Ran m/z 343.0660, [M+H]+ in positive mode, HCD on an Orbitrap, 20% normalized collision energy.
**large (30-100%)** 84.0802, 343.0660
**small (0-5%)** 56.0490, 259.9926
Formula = C14H19IN2
Precursor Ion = C14H20IN2+
Fragments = 84.0802 C5H10N+
Name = 5-Iodo-2-(piperidin-3-yl)-1,2,3,4-tetrahydroisoquinoline
Smiles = Ic1cccc2c1CCN(C1CCCNC1)C2
